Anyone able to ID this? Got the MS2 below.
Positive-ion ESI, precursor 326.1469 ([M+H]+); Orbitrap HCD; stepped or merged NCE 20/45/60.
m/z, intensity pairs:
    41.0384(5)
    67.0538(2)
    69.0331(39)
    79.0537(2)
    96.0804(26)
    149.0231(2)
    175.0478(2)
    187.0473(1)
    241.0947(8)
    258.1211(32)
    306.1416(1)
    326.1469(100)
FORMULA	C16H18F3N3O
SMILES	O=C(C1CC1)N1CCC2CN(c3ccc(C(F)(F)F)cn3)CC21
